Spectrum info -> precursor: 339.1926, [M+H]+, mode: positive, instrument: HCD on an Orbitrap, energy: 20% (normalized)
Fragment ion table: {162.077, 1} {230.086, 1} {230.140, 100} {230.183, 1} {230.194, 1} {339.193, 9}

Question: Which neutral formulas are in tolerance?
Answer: C18H22N6O (-0.5 ppm), C15H23FN6O2 (-3.9 ppm), C15H28F2N2O2S (+4.0 ppm), C17H35ClS2 (-4.6 ppm); 19 CHNOPSFCl formulas within 5 ppm
Question: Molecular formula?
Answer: C18H22N6O
Question: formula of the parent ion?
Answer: C18H23N6O+
Question: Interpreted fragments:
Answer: 230.140 C12H16N5+
Question: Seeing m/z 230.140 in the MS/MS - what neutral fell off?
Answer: C6H7NO
Question: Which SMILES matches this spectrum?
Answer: Cc1cccnc1OCC1CCN(c2ncnc3c2cnn3C)CC1
